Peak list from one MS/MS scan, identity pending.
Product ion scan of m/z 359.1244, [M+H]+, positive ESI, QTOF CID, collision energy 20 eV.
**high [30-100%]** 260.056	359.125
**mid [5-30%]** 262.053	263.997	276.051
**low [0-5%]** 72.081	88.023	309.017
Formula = C16H20F2N2O3S
Smiles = O=C(C1CCCCN1S(=O)(=O)c1cc(F)ccc1F)N1CCCC1
